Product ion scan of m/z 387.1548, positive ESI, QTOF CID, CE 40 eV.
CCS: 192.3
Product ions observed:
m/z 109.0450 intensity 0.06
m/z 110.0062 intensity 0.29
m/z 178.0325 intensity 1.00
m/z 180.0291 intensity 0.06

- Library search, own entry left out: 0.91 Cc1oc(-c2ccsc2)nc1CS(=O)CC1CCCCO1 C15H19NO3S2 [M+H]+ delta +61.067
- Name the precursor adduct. [M+H]+
- Possible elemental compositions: C12H26N4O8S (+1.0 ppm), C29H19F (+1.2 ppm), C21H23FN2O2S (+2.8 ppm), C18H27ClF4S (+4.4 ppm); 117 CHNOPSFCl formulas within 10 ppm
- Which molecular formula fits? C21H23FN2O2S
- Which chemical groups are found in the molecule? tertiary amine; benzene ring; thiophene; aryl fluoride
- Inferred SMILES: c1(C)oc(-c2cccs2)nc1CN(Cc1ccc(F)cc1)C1CCOCC1
